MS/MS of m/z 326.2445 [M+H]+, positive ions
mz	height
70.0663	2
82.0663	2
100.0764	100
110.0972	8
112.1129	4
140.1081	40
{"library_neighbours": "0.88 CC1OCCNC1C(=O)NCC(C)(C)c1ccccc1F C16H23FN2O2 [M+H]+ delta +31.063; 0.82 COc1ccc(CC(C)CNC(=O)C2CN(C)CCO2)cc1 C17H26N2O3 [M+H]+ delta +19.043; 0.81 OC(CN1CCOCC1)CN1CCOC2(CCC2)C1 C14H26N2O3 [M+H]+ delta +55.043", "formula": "C17H31N3O3", "fragments": "140.1081 C8H14NO+; 112.1129 C7H14N+; 110.0972 C7H12N+; 100.0764 C5H10NO+", "diagnostic_ions": "100.0764 = methylene-morpholinium, 70.0663 = pyrrolinium (proline/pyrrolidine immonium)", "smiles": "C1(CN2CCOCC2)CCN(C(C)C(=O)NCC2CCCO2)C1", "name": "2-{3-[(morpholin-4-yl)methyl]pyrrolidin-1-yl}-N-[(oxolan-2-yl)methyl]propanamide", "instrument": "Bruker timsTOF Pro 2", "collision_energy": "60 eV", "ccs": "179.9"}
